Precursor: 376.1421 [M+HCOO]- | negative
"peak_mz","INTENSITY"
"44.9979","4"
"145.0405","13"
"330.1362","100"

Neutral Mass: 331.1433
Candidate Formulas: C13H22ClF4N3 (+0.2 ppm), C11H19ClFN9 (+0.9 ppm), C19H17N5O (+1.8 ppm), C13H24F3NO3S (+3.0 ppm), C17H22N3O2P (-3.2 ppm); 24 CHNOPSFCl formulas within 5 ppm
Formula: C19H17N5O
Precursor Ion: C20H18N5O3-
Smiles: Cn1c(CCNC(=O)c2cccc(C#N)c2)nnc1-c1ccccc1
Instrument: Orbitrap ID-X
Collision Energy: 20% (normalized)
